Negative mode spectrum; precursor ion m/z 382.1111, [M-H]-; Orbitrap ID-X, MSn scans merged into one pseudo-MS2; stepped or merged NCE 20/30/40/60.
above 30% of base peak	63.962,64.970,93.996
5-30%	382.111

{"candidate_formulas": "C16H22ClN5O2S (+0.3 ppm), C12H21N3O11 (+2.0 ppm), C13H23ClFN5O3S (-2.7 ppm); 63 CHNOPSFCl formulas within 5 ppm", "formula": "C16H22ClN5O2S", "precursor_ion": "C16H21ClN5O2S-", "smiles": "CNS(=O)(=O)C1CCN(Cc2nnc(-c3ccc(Cl)cc3)n2C)CC1"}
